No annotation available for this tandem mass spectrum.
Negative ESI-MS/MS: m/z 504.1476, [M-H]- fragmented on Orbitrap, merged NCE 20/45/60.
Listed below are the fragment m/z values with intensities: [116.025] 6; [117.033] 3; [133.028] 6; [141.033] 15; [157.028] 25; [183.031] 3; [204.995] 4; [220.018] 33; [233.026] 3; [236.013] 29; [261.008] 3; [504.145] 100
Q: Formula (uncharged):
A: C21H24FN7O5S
Q: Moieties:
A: sulfone, aniline nitrogen, nitro, benzene ring, piperidine, pyrimidine, aryl fluoride
Q: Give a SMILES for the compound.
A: n1oc(C2CCN(c3ncnc(Nc4ccc(S(C)(=O)=O)cc4F)c3[N+](=O)[O-])CC2)nc1C(C)C
